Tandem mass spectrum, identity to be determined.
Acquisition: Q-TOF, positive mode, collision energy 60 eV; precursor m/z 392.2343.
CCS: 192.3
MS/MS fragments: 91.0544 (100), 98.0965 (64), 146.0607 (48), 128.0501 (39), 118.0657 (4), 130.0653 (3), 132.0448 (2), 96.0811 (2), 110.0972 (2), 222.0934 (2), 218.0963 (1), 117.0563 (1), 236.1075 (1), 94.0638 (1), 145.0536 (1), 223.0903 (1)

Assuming [M+H]+, subtracting the adduct gives 392.2343 - 1.0073 = 391.2270 Da for the neutral.
Got 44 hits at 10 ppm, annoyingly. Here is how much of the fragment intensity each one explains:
C21H30FN3O3 -0.2 ppm, 74%
C24H29N3O2 +2.7 ppm, 73%
C21H33N3O2S -5.9 ppm, 74%
Coverage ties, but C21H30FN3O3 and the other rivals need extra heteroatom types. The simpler C24H29N3O2 is right (+2.7 ppm; RDBE 12).
Fragment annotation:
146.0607 C9H8NO+, loss of C15H22N2O
128.0501 C9H6N+, loss of C15H24N2O2
118.0657 C8H8N+, loss of C16H22N2O2
98.0965 C6H12N+, loss of C18H18N2O2
91.0544 C7H7+, loss of C17H23N3O2; benzyl/tropylium
Portions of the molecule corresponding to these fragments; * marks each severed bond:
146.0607 *CC1C(=O)Nc2ccccc21
118.0657 *N(C)Cc1ccccc1
98.0965 *CC1CCN(*)CC1
91.0544 *Cc1ccccc1
These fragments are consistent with 3-[2-(4-{[benzyl(methyl)amino]methyl}piperidin-1-yl)-2-oxoethyl]-2,3-dihydro-1H-indol-2-one, C24H29N3O2 (C1(=O)Nc2ccccc2C1CC(=O)N1CCC(CN(C)Cc2ccccc2)CC1).
The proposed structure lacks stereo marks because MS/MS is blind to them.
